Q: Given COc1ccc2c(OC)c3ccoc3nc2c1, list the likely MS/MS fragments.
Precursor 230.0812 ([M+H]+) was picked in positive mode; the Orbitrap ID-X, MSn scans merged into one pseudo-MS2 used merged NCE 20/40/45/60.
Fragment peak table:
77.038[4]
89.038[18]
102.046[5]
103.054[8]
116.049[14]
129.057[8]
130.065[14]
134.060[5]
144.044[18]
158.060[33]
159.068[31]
172.039[9]
186.055[34]
187.063[15]
215.058[97]
230.081[100]
